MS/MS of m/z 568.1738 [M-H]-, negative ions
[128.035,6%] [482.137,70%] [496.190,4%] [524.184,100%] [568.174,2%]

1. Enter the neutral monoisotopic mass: 569.1832
2. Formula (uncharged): C28H31N3O8S
3. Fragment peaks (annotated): 524.184 C27H30N3O6S-, 496.190 C26H30N3O5S-
4. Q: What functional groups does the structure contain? carboxylic acid; methoxy; benzene ring; thiophene; pyrimidine
5. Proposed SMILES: COc1ccccc1C(Cn1c(=O)n(C(C)(C)C(=O)O)c(=O)c2c(C)c(-c3ncco3)sc21)OC1CCOCC1
6. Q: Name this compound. Firsocostat
7. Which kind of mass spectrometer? Orbitrap ID-X
8. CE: NCE 15%
